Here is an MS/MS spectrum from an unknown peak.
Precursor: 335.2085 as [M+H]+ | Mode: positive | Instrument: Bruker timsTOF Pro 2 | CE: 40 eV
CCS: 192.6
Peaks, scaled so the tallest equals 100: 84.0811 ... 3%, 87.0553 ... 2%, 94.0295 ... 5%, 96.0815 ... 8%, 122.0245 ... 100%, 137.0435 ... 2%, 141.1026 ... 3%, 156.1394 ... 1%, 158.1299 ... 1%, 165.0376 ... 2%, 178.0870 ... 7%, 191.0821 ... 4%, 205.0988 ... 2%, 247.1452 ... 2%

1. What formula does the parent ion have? C17H27N4O3+
2. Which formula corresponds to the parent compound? C17H26N4O3
3. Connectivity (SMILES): CC(C)COc1ccc(C(=O)NC2CCN(CC(N)=O)CC2)cn1
4. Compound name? N-[1-(carbamoylmethyl)piperidin-4-yl]-6-(2-methylpropoxy)pyridine-3-carboxamide
